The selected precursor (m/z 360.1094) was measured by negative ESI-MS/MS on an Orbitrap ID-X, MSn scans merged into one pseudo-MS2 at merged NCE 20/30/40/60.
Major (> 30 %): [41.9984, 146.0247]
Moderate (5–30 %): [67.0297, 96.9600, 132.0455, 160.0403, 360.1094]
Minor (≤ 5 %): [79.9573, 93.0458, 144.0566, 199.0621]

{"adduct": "[M-H]-", "candidate_formulas": "C11H19N7O5S (-0.4 ppm), C15H20FNO8 (-1.7 ppm), C19H15N5O3 (-2.3 ppm); 44 CHNOPSFCl formulas within 5 ppm", "formula": "C19H15N5O3", "rdbe": "15", "smiles": "O=C(CN1C(=O)c2ccccc2C1=O)NCc1cccnc1-n1ccnc1"}
